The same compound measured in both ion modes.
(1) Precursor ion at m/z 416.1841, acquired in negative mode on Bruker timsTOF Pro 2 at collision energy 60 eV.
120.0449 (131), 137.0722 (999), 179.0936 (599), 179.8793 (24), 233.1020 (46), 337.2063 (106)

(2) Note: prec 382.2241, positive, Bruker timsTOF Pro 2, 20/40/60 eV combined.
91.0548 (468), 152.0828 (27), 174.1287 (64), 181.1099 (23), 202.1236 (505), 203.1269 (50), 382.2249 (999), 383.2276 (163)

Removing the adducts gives 381.2147 from 416.1841 as [M+Cl]-, 381.2168 from 382.2241 as [M+H]+.
{"formula": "C21H27N5O2", "fragments": "from the [M+Cl]- precursor, 337.2063 C20H25N4O-, 179.0936 C8H11N4O-, 137.0722 C7H9N2O-, 120.0449 C7H6NO-", "smiles": "Nc1nc(O)cc(C2CCN(C(=O)C3CCN(Cc4ccccc4)CC3)C2)n1"}
